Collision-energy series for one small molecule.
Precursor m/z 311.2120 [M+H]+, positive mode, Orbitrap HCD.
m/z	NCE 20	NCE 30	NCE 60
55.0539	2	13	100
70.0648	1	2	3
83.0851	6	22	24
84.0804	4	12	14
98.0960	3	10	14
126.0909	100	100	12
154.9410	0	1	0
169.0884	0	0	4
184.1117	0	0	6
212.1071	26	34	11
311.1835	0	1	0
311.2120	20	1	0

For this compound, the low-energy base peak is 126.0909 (C7H12NO+) and the high-energy base peak is 55.0539 (C4H7+).
formula	C20H26N2O
smiles	CCn1cc(-c2ccc(C)cc2)cc1C(=O)N1CCCC(C)C1
name	1-[1-ETHYL-4-(4-METHYLPHENYL)-1H-PYRROLE-2-CARBONYL]-3-METHYLPIPERIDINE
